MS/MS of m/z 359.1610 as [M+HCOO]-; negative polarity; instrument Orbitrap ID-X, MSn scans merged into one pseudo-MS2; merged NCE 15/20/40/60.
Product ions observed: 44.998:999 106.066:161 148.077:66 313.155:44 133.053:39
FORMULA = C18H22N2O3
FRAGMENTS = 313.155 C18H21N2O3-, 148.077 C9H10NO-, 133.053 C8H7NO-, 106.066 C7H8N-
GROUPS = methoxy; urea; benzene ring
SMILES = COc1ccccc1C(CNC(=O)Nc1cccc(C)c1)OC
